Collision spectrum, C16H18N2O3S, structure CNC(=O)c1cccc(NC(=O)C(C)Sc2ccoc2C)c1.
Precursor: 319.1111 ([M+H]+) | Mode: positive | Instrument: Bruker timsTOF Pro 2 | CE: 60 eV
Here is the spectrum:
strong (>30%): 150.0790 [C8H10N2O+] 148.0762 [C9H10NO+] 146.0603 [C9H8NO+] 120.0810 [C8H10N+] 120.0445 [C7H6NO+] 119.0366 [C7H5NO+] 118.0655 [C8H8N+] 113.0058 [C5H5OS+] 94.0652 [C6H8N+] 92.0495 [C6H6N+] 79.0543 [C6H7+] 77.0385 [C6H5+]
